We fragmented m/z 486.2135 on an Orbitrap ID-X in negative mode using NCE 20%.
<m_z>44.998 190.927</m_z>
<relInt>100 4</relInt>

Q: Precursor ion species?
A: [M+HCOO]-
Q: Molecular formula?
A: C25H31NO6
Q: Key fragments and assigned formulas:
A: 44.998 CHO2-
Q: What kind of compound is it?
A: Steroids and steroid derivatives / Pregnane steroids
Q: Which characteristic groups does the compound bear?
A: ester; ketone; alcohol; steroid-type tetracycle
Q: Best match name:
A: Deflazacort
Q: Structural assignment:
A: CC(=O)OCC(=O)C12N=C(C)OC1CC1C3CCC4=CC(=O)C=CC4(C)C3C(O)CC12C
